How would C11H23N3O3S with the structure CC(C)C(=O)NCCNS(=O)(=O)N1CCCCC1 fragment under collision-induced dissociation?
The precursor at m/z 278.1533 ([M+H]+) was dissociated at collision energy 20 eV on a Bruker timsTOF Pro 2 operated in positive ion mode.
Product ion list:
MAJOR: [86.097; 113.108; 114.092; 208.112; 278.153]
MODERATE: [191.086; 193.065]
MINOR: [123.023]
Collision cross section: 157.6
